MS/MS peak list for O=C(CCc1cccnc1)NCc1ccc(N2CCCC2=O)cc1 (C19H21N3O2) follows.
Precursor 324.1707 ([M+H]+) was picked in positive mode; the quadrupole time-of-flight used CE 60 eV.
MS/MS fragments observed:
69.0334 (142, C4H5O+), 91.0542 (100, C7H7+), 106.0653 (999, C7H8N+), 118.0656 (142, C8H8N+), 119.0733 (198, C8H9N+), 131.0861 (190, C10H11+), 134.0600 (55, C8H8NO+), 144.0808 (112, C10H10N+), 146.0959 (104, C10H12N+), 174.0918 (498, C11H12NO+)
CCS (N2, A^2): 169.6
